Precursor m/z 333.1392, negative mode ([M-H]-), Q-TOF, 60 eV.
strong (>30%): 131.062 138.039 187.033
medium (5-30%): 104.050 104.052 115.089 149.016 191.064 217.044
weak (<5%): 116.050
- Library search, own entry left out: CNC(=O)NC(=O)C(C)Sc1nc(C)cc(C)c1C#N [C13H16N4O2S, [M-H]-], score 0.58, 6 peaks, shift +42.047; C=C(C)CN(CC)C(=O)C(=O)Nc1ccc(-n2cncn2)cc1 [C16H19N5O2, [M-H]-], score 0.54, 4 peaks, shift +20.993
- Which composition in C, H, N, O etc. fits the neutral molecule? C16H22N4O2S
- Determine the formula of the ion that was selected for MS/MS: C16H21N4O2S-
- How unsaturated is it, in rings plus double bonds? 8
- Deduced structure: N(CC(C)C)C(=O)NC(=O)C(C)Sc1nc(C)cc(C)c1C#N
